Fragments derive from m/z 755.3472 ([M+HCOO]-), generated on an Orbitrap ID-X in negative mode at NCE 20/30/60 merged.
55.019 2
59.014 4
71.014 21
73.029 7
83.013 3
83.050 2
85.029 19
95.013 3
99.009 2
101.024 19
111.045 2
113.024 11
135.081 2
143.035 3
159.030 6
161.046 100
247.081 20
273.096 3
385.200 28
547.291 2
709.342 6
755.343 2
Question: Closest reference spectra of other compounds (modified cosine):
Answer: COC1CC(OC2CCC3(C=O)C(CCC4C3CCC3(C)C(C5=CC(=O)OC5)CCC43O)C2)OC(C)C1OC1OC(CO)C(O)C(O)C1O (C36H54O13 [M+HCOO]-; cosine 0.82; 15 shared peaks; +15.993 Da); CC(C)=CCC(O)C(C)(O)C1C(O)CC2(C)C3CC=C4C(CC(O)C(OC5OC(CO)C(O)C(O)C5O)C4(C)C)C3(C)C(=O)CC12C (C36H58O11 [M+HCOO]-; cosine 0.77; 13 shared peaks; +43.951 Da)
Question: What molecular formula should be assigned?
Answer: C36H54O14
Question: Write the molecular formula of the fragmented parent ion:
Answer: C37H55O16-
Question: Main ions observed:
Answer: 385.200 C23H29O5-; 247.081 C10H15O7-; 161.046 C6H9O5-; 113.024 C5H5O3-; 101.024 C4H5O3-; 85.029 C4H5O2-; 73.029 C3H5O2-; 71.014 C3H3O2-
Question: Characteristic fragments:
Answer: 113.024 = hexuronic-acid or hexose ring fragment; 59.014 = acetate or sugar cross-ring ion
Question: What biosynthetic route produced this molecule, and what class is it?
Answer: Terpenoids; Steroids
Question: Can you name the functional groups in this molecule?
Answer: lactone; aldehyde; alcohol; methoxy; glycoside; steroid-type tetracycle
Question: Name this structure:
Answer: Strophanthin K
Question: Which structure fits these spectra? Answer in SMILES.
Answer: COC1CC(OC2CCC3(C=O)C4CCC5(C)C(C6=CC(=O)OC6)CCC5(O)C4CCC3(O)C2)OC(C)C1OC1OC(CO)C(O)C(O)C1O
